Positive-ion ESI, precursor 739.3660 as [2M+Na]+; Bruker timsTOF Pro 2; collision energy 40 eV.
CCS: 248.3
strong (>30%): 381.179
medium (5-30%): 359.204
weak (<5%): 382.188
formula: C20H26N2O4
precursor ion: C40H52N4NaO8+
